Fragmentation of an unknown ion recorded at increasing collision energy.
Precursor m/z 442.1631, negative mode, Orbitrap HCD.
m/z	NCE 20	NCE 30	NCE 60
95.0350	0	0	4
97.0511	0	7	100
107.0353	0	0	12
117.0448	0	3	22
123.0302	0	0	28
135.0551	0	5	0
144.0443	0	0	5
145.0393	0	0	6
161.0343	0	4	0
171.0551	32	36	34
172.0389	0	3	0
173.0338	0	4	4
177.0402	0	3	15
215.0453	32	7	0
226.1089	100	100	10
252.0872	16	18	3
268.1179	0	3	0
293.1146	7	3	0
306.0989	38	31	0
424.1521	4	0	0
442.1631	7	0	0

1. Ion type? [M-H]-
2. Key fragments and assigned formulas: 306.0989 C16H12N5O2-; 252.0872 C13H10N5O-; 226.1089 C12H12N5-; 215.0453 C11H7N2O3-
3. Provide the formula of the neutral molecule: C23H21N7O3
4. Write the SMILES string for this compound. O=C(CC1NC(=O)c2ccccc2NC1=O)Nc1n[nH]c(CCc2c[nH]c3ccccc23)n1
